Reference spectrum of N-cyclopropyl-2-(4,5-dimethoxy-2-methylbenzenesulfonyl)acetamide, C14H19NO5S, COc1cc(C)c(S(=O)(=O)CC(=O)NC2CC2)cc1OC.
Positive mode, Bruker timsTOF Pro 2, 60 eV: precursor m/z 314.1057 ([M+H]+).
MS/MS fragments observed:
│ m/e │ rel. int. │
│ 109.065 │ 100.0 │
│ 91.055 │ 73.8 │
│ 121.029 │ 48.5 │
│ 107.050 │ 46.4 │
│ 137.060 │ 43.0 │
│ 94.042 │ 35.0 │
│ 79.055 │ 34.1 │
│ 81.070 │ 29.1 │
│ 136.052 │ 23.6 │
│ 78.047 │ 19.9 │
│ 77.039 │ 18.5 │
│ 108.057 │ 18.1 │
│ 93.034 │ 15.4 │
│ 152.084 │ 12.3 │
│ 121.065 │ 9.9 │
│ 151.076 │ 7.8 │
CCS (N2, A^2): 172.8
